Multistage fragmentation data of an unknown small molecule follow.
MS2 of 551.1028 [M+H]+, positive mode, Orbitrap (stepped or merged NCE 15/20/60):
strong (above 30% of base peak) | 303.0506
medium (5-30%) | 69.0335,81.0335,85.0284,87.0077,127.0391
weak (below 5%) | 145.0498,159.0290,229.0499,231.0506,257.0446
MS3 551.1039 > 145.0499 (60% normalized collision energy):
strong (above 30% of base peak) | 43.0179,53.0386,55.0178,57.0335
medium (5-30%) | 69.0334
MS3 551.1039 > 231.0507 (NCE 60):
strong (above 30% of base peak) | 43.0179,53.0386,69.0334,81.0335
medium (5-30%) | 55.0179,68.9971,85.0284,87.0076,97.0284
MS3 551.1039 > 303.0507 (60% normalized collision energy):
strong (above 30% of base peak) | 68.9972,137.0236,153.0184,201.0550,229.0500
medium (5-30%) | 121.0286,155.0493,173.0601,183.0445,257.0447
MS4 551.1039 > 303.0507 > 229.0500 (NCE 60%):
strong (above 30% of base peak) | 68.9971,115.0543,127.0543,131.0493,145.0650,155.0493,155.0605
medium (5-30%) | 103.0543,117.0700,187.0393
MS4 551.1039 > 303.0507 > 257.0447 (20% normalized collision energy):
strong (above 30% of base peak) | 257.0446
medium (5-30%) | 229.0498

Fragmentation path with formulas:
C24H23O15+ -(C18H14O11)-> C6H9O4+
C24H23O15+ -(C15H12O8)-> C9H11O7+
C24H23O15+ -(C9H12O8)-> C15H11O7+ -(CH2O2)-> C14H9O5+
formula	C24H22O15
np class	Shikimates and Phenylpropanoids; Flavonoids
smiles	O=C(O)CC(=O)OCC1OC(Oc2c(-c3ccc(O)c(O)c3)oc3cc(O)cc(O)c3c2=O)C(O)C(O)C1O
name	Quercetin 3-O-malonylglucoside
reported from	Morus alba
